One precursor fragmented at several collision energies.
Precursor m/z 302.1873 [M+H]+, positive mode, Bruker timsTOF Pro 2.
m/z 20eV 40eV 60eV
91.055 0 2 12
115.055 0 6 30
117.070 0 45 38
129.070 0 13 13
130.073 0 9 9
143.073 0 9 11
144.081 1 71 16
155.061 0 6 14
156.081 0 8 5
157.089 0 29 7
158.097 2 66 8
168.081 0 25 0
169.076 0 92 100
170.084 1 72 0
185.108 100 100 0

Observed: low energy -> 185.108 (C12H13N2+) base peak; high energy -> 169.076 (C11H9N2+) base peak.
1. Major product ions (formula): 185.108 C12H13N2+; 170.084 C11H10N2+; 169.076 C11H9N2+; 168.081 C12H10N+; 158.097 C11H12N+; 157.089 C11H11N+; 155.061 C10H7N2+; 144.081 C10H10N+
2. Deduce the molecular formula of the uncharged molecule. C17H23N3O2
3. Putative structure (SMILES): Cc1ccc(CNCC2(O)CCOC2)c(-c2cnn(C)c2)c1
